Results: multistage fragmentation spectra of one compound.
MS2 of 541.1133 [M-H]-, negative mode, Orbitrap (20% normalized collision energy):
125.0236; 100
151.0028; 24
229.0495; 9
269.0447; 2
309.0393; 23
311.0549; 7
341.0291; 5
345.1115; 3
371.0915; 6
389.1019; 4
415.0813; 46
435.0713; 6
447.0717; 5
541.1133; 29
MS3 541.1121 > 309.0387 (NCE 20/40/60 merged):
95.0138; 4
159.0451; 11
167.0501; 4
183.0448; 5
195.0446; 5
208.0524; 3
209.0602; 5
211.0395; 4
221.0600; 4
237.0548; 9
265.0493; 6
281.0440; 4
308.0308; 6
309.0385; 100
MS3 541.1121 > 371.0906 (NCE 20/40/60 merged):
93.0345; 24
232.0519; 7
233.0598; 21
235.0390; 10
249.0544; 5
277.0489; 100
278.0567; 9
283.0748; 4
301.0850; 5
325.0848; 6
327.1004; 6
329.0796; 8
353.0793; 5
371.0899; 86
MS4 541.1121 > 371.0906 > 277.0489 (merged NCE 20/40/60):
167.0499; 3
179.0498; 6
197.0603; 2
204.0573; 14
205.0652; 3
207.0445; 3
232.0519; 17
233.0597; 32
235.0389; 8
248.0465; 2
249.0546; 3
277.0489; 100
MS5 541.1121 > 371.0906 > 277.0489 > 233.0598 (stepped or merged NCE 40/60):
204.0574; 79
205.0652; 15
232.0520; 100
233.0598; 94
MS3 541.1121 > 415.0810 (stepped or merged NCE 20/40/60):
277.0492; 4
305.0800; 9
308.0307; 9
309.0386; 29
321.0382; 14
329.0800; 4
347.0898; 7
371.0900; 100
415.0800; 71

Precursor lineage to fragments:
C30H21O10- -(C13H12O4)-> C17H9O6-
C30H21O10- -(C7H6O5)-> C23H15O5- -(C6H6O)-> C17H9O4- -(CO2)-> C16H9O2-
C30H21O10- -(C6H6O3)-> C24H15O7-
Question: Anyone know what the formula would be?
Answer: C30H22O10
Question: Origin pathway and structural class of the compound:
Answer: Shikimates and Phenylpropanoids; Flavonoids
Question: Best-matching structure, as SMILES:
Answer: O=C1c2c(O)cc(O)cc2OC(c2ccc(O)cc2)C1C1C(=O)c2c(O)cc(O)cc2OC1c1ccc(O)cc1
Question: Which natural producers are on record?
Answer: Stellera chamaejasme, Wikstroemia sikokiana, Diphysa robinioides, among others
